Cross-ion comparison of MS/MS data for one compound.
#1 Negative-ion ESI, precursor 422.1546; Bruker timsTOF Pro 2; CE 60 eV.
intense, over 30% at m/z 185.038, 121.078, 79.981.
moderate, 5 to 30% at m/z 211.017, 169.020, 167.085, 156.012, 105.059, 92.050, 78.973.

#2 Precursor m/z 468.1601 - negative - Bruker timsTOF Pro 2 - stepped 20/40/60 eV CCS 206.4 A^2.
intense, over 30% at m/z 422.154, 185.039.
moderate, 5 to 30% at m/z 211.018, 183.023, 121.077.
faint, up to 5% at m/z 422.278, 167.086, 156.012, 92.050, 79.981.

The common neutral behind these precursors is 423.1619 from 422.1546 as [M-H]-; 423.1619 from 468.1601 as [M+HCOO]-.
Chemical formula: C23H25N3O3S
Product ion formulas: from the [M-H]- precursor, 185.038 C7H9N2O2S-; 169.020 C7H7NO2S-; 121.078 C7H9N2-; 79.981 H2NO2S-; 78.973 HNO2S-
Molecular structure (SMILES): NS(=O)(=O)c1cccc(CNC(=O)NCCC(c2ccccc2)c2ccccc2)c1
Which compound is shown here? 1-(3,3-diphenylpropyl)-3-[(3-sulfamoylphenyl)methyl]urea
